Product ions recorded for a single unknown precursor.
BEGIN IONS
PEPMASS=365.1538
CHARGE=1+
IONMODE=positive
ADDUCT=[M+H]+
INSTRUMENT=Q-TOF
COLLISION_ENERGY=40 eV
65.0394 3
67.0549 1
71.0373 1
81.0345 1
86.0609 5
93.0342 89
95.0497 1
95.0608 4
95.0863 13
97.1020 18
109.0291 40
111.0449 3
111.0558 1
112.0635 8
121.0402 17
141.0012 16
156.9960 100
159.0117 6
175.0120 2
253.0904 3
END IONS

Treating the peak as [M+H]+ leaves a neutral of 365.1538 - 1.0073 = 364.1465 Da.
Of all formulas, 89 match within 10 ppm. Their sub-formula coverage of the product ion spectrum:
C17H22FN4O2P +0.2 ppm, 100%
C11H24N8O2S2 +0.4 ppm, 100%
C13H19F3N6O3 -1.5 ppm, 100%
C16H18F2N6O2 +1.6 ppm, 100%
C18H24N2O4S +2.3 ppm, 100%
No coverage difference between C18H24N2O4S and C11H24N8O2S2 was observed; formula = C18H24N2O4S (+2.3 ppm, RDBE 8).
Fragment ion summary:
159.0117 C6H7O3S+, loss of C12H18N2O
156.9960 C6H5O3S+, loss of C12H20N2O
141.0012 C6H5O2S+, loss of C12H20N2O2
112.0635 C5H8N2O+, loss of C13H17O3S
97.1020 C7H13+, loss of C11H12N2O4S
95.0863 C7H11+, loss of C11H14N2O4S
93.0342 C6H5O+, loss of C12H20N2O3S
Fragments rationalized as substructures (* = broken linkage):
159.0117 *Oc1ccc(S(*)(=O)=O)cc1
156.9960 *Oc1ccc(S(*)(=O)=O)cc1
141.0012 *c1ccc(S(*)(=O)=O)cc1
112.0635 *Nc1onc(C)c1C
With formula C18H24N2O4S, the structure that explains the spectrum is Cc1noc(NS(=O)(=O)c2ccc(OCC3CCCCC3)cc2)c1C.
